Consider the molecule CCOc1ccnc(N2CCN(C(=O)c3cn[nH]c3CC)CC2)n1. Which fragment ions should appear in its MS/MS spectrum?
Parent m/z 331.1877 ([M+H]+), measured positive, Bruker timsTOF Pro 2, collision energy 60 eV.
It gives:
# TALL [> 30 %]
123.0559 [C6H7N2O+] / 138.0671 [C6H8N3O+]
# MEDIUM [5–30 %]
95.0242 [C4H3N2O+] / 95.0608 [C5H7N2+] / 108.0325
# SHORT [≤ 5 %]
80.0373 [C4H4N2+] / 96.0445 [C5H6NO+] / 164.0823 [C8H10N3O+]
Collision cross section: 180.2
